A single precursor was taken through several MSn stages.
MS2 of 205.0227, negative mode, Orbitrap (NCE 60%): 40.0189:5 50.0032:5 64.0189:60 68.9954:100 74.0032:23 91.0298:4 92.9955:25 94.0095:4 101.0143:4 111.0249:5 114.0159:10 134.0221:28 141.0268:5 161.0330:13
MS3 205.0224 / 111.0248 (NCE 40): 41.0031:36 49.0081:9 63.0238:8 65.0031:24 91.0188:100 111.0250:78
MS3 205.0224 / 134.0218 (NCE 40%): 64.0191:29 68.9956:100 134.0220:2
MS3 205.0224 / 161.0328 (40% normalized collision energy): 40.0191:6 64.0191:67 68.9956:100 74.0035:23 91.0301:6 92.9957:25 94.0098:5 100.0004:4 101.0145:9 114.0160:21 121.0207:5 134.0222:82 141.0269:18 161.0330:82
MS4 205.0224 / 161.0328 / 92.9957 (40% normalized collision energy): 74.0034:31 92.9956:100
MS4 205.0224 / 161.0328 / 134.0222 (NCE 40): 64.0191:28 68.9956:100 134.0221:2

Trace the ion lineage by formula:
C7H4F3N2O2-, minus CO2 gives C6H4F3N2-, minus CHN gives C5H3F3N-
Question: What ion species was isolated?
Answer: [M-H]-
Question: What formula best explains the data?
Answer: C7H5F3N2O2
Question: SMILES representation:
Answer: Nc1nccc(C(F)(F)F)c1C(=O)O
Question: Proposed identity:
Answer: 2-AMINO-4-(TRIFLUOROMETHYL)NICOTINIC ACID
